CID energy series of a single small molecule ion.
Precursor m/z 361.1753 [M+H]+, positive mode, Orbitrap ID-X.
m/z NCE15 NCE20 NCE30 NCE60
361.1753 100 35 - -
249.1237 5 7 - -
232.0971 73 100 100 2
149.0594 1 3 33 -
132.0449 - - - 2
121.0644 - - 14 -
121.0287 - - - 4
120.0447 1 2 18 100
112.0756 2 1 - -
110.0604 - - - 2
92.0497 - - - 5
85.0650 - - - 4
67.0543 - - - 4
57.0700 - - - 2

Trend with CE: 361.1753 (C19H25N2O5+) dominant early, 120.0447 (C7H6NO+) dominant late.
fragments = 232.0971 C13H14NO3+, 120.0447 C7H6NO+
formula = C19H24N2O5
smiles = O=C(O)C1CCN(C(=O)c2ccc(NC(=O)C3CCCOC3)cc2)CC1
name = 1-[4-(oxane-3-amido)benzoyl]piperidine-4-carboxylic acid
